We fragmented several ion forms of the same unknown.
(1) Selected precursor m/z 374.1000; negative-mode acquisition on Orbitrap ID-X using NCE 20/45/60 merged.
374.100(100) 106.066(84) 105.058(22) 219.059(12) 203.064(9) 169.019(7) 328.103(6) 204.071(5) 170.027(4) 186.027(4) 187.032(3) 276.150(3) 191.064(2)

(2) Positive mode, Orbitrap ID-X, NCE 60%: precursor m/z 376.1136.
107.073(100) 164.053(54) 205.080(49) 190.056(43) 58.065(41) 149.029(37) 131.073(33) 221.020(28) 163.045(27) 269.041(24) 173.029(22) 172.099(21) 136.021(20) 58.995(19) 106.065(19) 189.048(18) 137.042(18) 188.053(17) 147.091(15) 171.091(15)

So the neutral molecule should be 375.1073 from 374.1000 as [M-H]-; 375.1063 from 376.1136 as [M+H]+.
- Elemental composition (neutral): C18H21N3O2S2
- Peak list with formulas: from the [M+H]+ precursor, 269.041 C11H13N2O2S2+, 221.020 C10H9N2S2+, 205.080 C11H13N2S+, 190.056 C10H10N2S+, 107.073 C7H9N+
- What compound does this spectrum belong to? 4-(3,4-DIMETHYL-1H-PYRAZOL-5-YL)-2,5-DIMETHYL-N-(3-METHYLPHENYL)THIOPHENE-3-SULFONAMIDE
- Structure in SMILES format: c1(C)cccc(NS(=O)(=O)c2c(C)sc(C)c2-c2n[nH]c(C)c2C)c1
